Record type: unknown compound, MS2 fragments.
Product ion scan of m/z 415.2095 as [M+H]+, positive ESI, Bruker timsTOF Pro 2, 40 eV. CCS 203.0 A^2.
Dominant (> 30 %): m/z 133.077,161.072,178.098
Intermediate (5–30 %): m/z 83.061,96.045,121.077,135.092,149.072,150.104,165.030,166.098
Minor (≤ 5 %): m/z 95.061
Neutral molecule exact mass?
414.2016
Which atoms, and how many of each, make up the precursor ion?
C20H27N6O4+
Note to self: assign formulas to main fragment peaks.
178.098 C9H12N3O+, 166.098 C8H12N3O+, 165.030 C7H5N2O3+, 161.072 C9H9N2O+, 149.072 C8H9N2O+, 135.092 C8H11N2+, 133.077 C8H9N2+, 121.077 C7H9N2+
Ion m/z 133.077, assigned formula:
C8H9N2+
Loss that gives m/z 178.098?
C11H15N3O3
Proposed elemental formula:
C20H26N6O4
Hydrogen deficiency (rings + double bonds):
11
Functional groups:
amide, lactam, nitro, pyridine, pyrazole
Can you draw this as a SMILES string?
C(=O)(NCC1CC(=O)N(C(C)(C)C)C1c1cnn(C)c1)c1cc([N+](=O)[O-])cnc1C
